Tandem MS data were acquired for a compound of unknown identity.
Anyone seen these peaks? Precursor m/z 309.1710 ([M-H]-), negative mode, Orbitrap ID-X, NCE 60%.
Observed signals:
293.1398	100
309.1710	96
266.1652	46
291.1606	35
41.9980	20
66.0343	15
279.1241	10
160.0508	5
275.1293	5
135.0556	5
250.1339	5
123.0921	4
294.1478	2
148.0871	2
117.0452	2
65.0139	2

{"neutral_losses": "H2O (water) to 291.1606, CHNO (isocyanic acid) to 266.1652", "formula": "C18H22N4O", "groups": "amide; aniline nitrogen; benzene ring; pyrimidine", "smiles": "CC(C)(C)c1cc(Nc2ccc(C(N)=O)cc2)nc(C2CC2)n1"}
